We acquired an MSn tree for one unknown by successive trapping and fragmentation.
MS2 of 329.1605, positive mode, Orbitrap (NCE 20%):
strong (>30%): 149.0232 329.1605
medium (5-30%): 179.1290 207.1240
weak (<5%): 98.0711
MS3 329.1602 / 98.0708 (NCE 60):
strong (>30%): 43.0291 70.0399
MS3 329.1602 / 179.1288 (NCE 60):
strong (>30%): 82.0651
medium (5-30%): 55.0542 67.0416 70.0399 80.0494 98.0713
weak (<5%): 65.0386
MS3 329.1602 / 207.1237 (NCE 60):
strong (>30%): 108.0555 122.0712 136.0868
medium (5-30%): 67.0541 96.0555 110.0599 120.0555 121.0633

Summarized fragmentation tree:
C17H21N4O3+, minus C13H13NO3 gives C4H8N3+
C17H21N4O3+, minus C8H6O3 gives C9H15N4+
C17H21N4O3+, minus C7H6O2 gives C10H15N4O+
1. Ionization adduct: [M+H]+
2. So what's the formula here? C17H20N4O3
3. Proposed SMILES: C1CC(c2nncn2CC)CCN1C(=O)c1ccc2c(c1)OCO2
